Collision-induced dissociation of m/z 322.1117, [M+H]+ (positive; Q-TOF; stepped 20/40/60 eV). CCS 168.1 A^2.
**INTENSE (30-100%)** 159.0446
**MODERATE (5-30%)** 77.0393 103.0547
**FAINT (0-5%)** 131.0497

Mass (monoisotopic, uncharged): 321.1035
Formula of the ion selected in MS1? C16H20NO4S+
What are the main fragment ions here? 159.0446 C10H7O2+; 131.0497 C9H7O+; 103.0547 C8H7+; 77.0393 C6H5+
Interpret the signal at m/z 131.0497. C9H7O+
To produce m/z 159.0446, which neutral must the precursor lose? C6H13NO2S
Telltale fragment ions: 77.0393 = phenyl
What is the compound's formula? C16H19NO4S
Give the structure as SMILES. Cc1oc2ccccc2c1C(=O)N(CCS(C)(=O)=O)C1CC1
